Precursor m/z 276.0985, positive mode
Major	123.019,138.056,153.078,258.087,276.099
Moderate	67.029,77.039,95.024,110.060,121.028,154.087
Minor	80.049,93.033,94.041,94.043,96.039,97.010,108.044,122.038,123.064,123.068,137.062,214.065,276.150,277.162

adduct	[M+H]+
neutral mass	275.0906
formula	C13H13N3O4
fragments	258.087 C13H12N3O3+; 153.078 C8H11NO2+; 123.019 C5H3N2O2+
diagnostic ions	77.039 = phenyl
rdbe	9
smiles	COc1ccc(NC(=O)c2ccc(=O)[nH]n2)cc1OC
name	N-(3,4-dimethoxyphenyl)-6-oxo-1,6-dihydropyridazine-3-carboxamide
instrument	Bruker timsTOF Pro 2
collision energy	20/40/60 eV combined
ccs	164.2
